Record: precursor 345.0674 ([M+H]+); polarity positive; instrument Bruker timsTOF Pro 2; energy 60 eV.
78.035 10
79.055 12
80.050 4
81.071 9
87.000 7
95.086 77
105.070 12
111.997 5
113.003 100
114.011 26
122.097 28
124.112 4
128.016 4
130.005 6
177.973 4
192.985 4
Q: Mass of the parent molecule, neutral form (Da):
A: 344.0598
Q: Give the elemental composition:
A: C14H17ClN2O4S
Q: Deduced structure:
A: O=C(O)C1CC2CCCCC2N1S(=O)(=O)c1cncc(Cl)c1
